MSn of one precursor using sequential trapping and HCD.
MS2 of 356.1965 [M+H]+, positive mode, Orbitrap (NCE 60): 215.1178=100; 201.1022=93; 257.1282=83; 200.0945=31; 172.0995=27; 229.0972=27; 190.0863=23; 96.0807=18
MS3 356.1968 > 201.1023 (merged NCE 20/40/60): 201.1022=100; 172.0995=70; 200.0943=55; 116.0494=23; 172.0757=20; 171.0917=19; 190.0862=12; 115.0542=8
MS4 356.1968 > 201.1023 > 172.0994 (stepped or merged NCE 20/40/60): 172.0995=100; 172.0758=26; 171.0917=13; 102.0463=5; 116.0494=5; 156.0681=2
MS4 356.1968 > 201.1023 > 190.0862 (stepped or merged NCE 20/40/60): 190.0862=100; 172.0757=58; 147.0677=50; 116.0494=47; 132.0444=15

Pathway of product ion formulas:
C20H26N3O3+ -(C8H13NO2)-> C12H13N2O+ -(CHO)-> C11H12N2+
Question: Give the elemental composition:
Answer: C20H25N3O3
Question: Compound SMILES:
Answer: COc1ccc2c(C)cc(N3CCOC(C(=O)N4CCCC4)C3)nc2c1
